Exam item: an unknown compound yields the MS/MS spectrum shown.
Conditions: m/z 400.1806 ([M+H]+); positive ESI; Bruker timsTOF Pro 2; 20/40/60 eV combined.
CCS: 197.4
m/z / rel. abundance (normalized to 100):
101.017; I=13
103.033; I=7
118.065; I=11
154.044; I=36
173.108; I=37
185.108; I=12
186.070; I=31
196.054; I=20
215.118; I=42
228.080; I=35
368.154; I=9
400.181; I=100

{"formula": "C20H25N5O2S", "smiles": "Cc1c(C2COCCN2c2nc(CCOC)ns2)c(C)nn1-c1ccccc1"}
